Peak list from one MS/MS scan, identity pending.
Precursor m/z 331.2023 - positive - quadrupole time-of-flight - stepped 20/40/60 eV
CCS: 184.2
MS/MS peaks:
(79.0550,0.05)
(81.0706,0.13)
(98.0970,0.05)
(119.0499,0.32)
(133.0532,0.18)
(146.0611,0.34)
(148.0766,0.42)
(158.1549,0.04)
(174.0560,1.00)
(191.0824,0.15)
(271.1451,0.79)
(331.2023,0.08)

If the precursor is [M+H]+, then M = 331.2023 - 1.0073 = 330.1950 Da.
My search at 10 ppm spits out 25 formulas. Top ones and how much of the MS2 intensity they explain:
C19H26N2O3 +2.1 ppm, 100%
C9H24F2N8O3 +3.3 ppm, 59%
C14H27ClN6O +4.7 ppm, 69%
C13H27N6O2P +5.2 ppm, 57%
Fragment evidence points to C19H26N2O3; deviation +2.1 ppm, 8 rings plus double bonds.
Major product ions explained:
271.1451 C16H19N2O2+, loss of C3H8O
174.0560 C10H8NO2+, loss of C9H19NO
148.0766 C9H10NO+, loss of C10H17NO2
146.0611 C9H8NO+, loss of C10H19NO2
133.0532 C8H7NO+, loss of C11H20NO2
Observed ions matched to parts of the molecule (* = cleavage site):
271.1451 *C1CCC(NC(=O)c2cc3cc(OC)ccc3[nH]2)CC1
174.0560 *C(=O)c1cc2cc(OC)ccc2[nH]1
148.0766 *c1cc2cc(OC)ccc2[nH]1
146.0611 *c1cc2cc(OC)ccc2[nH]1
Record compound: 5-methoxy-N-[4-(propan-2-yloxy)cyclohexyl]-1H-indole-2-carboxamide [C19H26N2O3] COc1ccc2[nH]c(C(=O)NC3CCC(OC(C)C)CC3)cc2c1
